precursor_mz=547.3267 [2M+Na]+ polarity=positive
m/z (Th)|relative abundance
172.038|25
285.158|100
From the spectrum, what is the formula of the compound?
C15H22N2O2
Connectivity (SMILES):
Cc1cc(C)c(C(=O)N2CCCCCCC2)c(=O)[nH]1
MS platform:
Bruker timsTOF Pro 2
Collision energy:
40 eV
Collision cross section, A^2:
235.1
